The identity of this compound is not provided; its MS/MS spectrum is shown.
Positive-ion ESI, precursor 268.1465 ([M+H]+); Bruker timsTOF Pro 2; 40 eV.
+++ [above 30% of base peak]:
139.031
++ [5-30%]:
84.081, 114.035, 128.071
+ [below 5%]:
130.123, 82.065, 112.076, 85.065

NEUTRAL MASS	267.1383
PRECURSOR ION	C13H19FN3O2+
FORMULA	C13H18FN3O2
SMILES	CCOCC1CCN(C(=O)Nc2ccncc2F)C1
